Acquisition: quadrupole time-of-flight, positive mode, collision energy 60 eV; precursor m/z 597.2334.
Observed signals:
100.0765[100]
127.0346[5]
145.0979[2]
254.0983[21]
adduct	[2M+H]+
neutral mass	298.1129
formula	C14H16F2N2O3
precursor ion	C28H33F4N4O6+
fragments	254.0983 C13H14F2NO2+, 100.0765 C5H10NO+
groups	amide, methoxy, benzene ring, pyrrolidine, aryl fluoride
smiles	COC1CC(C(N)=O)N(C(=O)Cc2ccc(F)cc2F)C1
